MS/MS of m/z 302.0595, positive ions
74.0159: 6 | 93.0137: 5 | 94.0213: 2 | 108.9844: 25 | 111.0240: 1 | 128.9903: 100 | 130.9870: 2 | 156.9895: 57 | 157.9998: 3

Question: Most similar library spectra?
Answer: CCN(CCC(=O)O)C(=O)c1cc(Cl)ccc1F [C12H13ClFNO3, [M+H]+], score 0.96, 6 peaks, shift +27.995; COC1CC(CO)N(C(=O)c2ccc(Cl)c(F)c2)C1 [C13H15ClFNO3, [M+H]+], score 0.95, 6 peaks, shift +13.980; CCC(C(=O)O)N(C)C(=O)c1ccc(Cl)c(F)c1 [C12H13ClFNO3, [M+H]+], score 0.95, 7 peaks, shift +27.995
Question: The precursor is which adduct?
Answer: [M+H]+
Question: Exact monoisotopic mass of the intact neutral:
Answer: 301.0517
Question: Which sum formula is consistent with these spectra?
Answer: C13H13ClFNO4
Question: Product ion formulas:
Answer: 128.9903 C6H3ClF+; 108.9844 C6H2Cl+; 93.0137 C6H2F+
Question: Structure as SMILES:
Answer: COC(=O)C1(NC(=O)c2cccc(Cl)c2F)CC(O)C1
Question: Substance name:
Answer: methyl (1s,3s)-1-(3-chloro-2-fluorobenzamido)-3-hydroxycyclobutane-1-carboxylate
Question: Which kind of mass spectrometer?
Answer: Bruker timsTOF Pro 2
Question: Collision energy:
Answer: 60 eV
Question: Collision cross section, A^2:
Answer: 163.4
